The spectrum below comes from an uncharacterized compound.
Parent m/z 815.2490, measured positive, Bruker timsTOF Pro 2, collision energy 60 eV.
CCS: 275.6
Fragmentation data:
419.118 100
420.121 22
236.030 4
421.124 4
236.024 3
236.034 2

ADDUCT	[2M+Na]+
NEUTRAL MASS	396.1297
PRECURSOR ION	C38H38F6N4NaO8+
FRAGMENTS	236.030 C10H6F3NNaO+
FORMULA	C19H19F3N2O4
RDBE	10
GROUPS	ester; amide; methoxy; benzene ring; trifluoromethyl
NAME	methyl 4-{5-[2-(trifluoromethyl)phenyl]-1,2-oxazole-3-amido}cyclohexane-1-carboxylate
SMILES	c1(-c2cc(C(=O)NC3CCC(C(=O)OC)CC3)no2)ccccc1C(F)(F)F
